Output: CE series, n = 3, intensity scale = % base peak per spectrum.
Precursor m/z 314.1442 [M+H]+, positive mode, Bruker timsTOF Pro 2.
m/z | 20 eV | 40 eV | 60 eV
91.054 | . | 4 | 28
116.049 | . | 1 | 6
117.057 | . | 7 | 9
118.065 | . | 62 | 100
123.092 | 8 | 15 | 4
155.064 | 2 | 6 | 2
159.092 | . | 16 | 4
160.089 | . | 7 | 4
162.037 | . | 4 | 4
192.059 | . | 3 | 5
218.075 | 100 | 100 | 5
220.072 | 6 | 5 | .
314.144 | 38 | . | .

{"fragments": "218.075 C11H12N3S+; 123.092 C7H11N2+; 91.054 C7H7+", "formula": "C16H19N5S", "name": "3-{[2-(3,5-dimethyl-1H-pyrazol-1-yl)ethyl]sulfanyl}-5-(4-methylphenyl)-4H-1,2,4-triazole", "smiles": "Cc1ccc(-c2nnc(SCCn3nc(C)cc3C)[nH]2)cc1"}
